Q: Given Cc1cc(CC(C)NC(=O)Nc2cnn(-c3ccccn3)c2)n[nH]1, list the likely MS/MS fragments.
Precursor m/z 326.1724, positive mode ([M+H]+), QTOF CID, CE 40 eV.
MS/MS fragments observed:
{78.034 = 2.4; 95.061 = 23.3; 105.045 = 2.2; 107.061 = 9.5; 123.092 = 100.0; 134.072 = 23.0; 140.119 = 4.0; 161.083 = 31.2; 166.098 = 4.7; 187.062 = 11.3}
